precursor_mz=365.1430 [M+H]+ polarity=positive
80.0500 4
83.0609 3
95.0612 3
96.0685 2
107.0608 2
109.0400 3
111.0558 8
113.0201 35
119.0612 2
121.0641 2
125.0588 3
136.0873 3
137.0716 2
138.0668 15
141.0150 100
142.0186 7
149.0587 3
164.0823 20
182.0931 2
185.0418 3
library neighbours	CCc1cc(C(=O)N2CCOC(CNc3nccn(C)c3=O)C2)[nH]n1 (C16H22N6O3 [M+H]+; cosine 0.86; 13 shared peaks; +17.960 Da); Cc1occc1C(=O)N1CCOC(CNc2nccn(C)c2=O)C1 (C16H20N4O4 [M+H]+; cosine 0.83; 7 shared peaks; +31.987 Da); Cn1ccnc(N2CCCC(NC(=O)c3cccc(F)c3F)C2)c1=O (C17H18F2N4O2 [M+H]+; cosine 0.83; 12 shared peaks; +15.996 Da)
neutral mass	364.1347
candidate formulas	C14H25ClF4N2S (-1.6 ppm), C16H23ClF2N2O3 (-2.2 ppm), C17H18F2N4O3 (+2.8 ppm), C10H23F3N6OS2 (+8.3 ppm); 97 CHNOPSFCl formulas within 10 ppm
formula	C17H18F2N4O3
smiles	Cn1ccnc(NCC2CN(C(=O)c3cccc(F)c3F)CCO2)c1=O
instrument	Bruker timsTOF Pro 2
collision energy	60 eV
ccs	179.4
